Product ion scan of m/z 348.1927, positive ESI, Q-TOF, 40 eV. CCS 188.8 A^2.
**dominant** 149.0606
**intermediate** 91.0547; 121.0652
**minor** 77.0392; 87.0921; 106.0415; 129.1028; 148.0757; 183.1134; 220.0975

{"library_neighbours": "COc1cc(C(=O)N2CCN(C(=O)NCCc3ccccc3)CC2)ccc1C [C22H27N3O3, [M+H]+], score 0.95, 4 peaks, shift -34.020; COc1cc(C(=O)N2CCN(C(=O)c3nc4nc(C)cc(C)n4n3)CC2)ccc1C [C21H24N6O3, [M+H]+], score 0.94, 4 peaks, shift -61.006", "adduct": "[M+H]+", "candidate_formulas": "C13H28F3N3O2S (0.0 ppm), C18H25N3O4 (+2.6 ppm), C12H26N7O3P (+5.6 ppm), C11H22FN9O3 (+7.1 ppm); 35 CHNOPSFCl formulas within 10 ppm", "formula": "C18H25N3O4", "groups": "amide, methoxy, benzene ring, piperazine", "smiles": "N(CCC(=O)N1CCN(C(C)=O)CC1)C(=O)c1ccc(C)c(OC)c1"}
